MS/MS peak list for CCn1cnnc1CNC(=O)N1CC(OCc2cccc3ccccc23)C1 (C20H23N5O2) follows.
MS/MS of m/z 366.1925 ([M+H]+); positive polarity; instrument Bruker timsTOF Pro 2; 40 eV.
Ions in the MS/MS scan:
intense (above 30% of base peak): 110.071 [C5H8N3+] 141.070 [C11H9+] 153.077 [C6H9N4O+] | moderate (5-30%): 82.040 [C3H4N3+] 155.086 [C12H11+] 167.086 [C13H11+] 179.086 [C14H11+] | faint (below 5%): 115.054 125.046 [C4H5N4O+]
CCS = 190.7
